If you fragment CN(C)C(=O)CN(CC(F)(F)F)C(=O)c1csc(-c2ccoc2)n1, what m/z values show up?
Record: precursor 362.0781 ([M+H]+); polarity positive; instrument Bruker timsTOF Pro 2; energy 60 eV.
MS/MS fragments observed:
| m/z | intensity | label |
| :-: | :-: | :-: |
| 78.034 | 4 |  |
| 84.975 | 5 |  |
| 94.995 | 5 |  |
| 98.990 | 2 |  |
| 106.029 | 56 |  |
| 118.029 | 5 |  |
| 122.006 | 17 | C6H4NS+ |
| 122.990 | 3 |  |
| 150.001 | 69 | C7H4NOS+ |
| 151.997 | 3 |  |
| 177.996 | 100 | C8H4NO2S+ |
| 179.992 | 5 |  |
CCS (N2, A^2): 171.8
